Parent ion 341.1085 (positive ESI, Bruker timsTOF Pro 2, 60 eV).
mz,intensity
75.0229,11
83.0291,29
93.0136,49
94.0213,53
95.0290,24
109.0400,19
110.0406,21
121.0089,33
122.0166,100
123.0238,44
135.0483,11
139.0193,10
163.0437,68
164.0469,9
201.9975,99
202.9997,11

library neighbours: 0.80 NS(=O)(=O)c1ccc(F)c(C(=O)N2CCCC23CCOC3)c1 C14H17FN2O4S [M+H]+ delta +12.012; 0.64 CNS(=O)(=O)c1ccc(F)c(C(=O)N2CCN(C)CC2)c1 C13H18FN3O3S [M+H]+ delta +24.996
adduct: [M+H]+
neutral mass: 340.1005
formula: C14H17FN4O3S
fragments: 201.9975 C7H5FNO3S+; 94.0213 C6H3F+; 93.0136 C6H2F+
smiles: CC(C)NS(=O)(=O)c1ccc(F)c(C(=O)Nc2cnn(C)c2)c1
